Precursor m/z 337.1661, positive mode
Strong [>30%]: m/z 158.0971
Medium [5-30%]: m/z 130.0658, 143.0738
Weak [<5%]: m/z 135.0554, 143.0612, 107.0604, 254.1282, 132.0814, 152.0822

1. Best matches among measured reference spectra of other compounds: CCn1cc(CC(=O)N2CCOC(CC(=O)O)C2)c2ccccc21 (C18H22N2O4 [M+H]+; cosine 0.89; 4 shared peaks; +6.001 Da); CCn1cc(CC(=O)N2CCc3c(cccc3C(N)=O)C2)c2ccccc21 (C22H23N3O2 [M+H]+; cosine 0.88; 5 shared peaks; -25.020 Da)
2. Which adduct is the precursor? [M+H]+
3. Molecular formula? C19H20N4O2
4. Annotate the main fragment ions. 158.0971 C11H12N+; 143.0738 C10H9N+; 130.0658 C9H8N+
5. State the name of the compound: N-[4-(carbamoylamino)phenyl]-2-(1-ethyl-1H-indol-3-yl)acetamide
6. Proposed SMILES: CCn1cc(CC(=O)Nc2ccc(NC(N)=O)cc2)c2ccccc21
7. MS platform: Bruker timsTOF Pro 2
8. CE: 40 eV
9. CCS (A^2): 185.7
